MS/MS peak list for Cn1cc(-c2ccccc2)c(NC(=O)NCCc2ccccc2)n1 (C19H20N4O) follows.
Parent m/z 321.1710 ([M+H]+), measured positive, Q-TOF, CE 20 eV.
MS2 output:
Dominant [>30%]: m/z 105.0703 / 122.0969 / 321.1715
Intermediate [5-30%]: m/z 174.1030 / 200.0822
Collision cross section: 175.1
